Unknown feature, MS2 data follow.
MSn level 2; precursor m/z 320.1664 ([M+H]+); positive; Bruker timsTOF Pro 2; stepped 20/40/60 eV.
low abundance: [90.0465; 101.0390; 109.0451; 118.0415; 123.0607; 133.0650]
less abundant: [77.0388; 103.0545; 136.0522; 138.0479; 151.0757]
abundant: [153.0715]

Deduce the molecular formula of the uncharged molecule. C18H22FNO3
Identify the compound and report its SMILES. c1c(OC)ccc(C(C)NCc2cccc(OC)c2OC)c1F
Assigned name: [(2,3-dimethoxyphenyl)methyl][1-(2-fluoro-4-methoxyphenyl)ethyl]amine
